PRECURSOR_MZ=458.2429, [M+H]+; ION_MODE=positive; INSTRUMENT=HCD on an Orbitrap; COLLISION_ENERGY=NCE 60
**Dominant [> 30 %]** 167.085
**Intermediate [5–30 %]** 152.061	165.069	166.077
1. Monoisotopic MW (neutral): 457.2365
2. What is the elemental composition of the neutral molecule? C28H31N3O3
3. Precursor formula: C28H32N3O3+
4. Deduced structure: COC(=O)C(Cc1ccccc1)NC(=O)N1CCN(C(c2ccccc2)c2ccccc2)CC1
